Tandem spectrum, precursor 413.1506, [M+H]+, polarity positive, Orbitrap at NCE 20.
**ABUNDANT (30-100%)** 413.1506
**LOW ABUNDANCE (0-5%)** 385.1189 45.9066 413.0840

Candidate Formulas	C14H22F6N2O5 (+0.1 ppm), C22H21FN2O5 (-0.3 ppm), C14H28N4O6S2 (-4.1 ppm), C19H28ClF3O2S (-4.2 ppm); 89 CHNOPSFCl formulas within 5 ppm
Formula	C22H21FN2O5
Rdbe	13
Smiles	C(C)OC(=O)COc1cc(-c2ccc(F)cc2)nc2ccc(NC(=O)COC)cc12
Name	ETHYL 2-{[2-(4-FLUOROPHENYL)-6-(2-METHOXYACETAMIDO)QUINOLIN-4-YL]OXY}ACETATE
